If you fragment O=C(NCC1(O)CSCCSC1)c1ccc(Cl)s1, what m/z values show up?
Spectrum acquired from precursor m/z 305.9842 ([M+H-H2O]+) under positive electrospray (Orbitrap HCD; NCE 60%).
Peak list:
144.9506, 100 | 145.0137, 22 | 116.9823, 18 | 99.0259, 17 | 85.0103, 15 | 61.0104, 9 | 104.9823, 8 | 111.0259, 7
